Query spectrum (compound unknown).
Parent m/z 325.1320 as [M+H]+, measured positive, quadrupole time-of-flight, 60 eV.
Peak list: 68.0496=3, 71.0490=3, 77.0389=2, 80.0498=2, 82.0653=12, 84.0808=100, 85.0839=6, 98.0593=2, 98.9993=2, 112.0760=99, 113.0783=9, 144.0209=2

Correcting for [M+H]+, the parent compound comes out at 325.1320 - 1.0073 = 324.1247 Da.
Of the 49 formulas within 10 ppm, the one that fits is C16H21ClN2O3 (+2.0 ppm, RDBE 7).
Peak-by-peak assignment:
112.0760 C6H10NO+, loss of C10H12ClNO2
84.0808 C5H10N+, loss of C11H12ClNO3; tetrahydropyridinium (piperidine type)
82.0653 C5H8N+, loss of C11H14ClNO3
71.0490 C4H7O+, loss of C12H15ClN2O2
68.0496 C4H6N+, loss of C12H16ClNO3
Answer: N-[3-chloro-2-(propan-2-yloxy)phenyl]-1-methyl-6-oxopiperidine-2-carboxamide; C16H21ClN2O3; CC(C)Oc1c(Cl)cccc1NC(=O)C1CCCC(=O)N1C
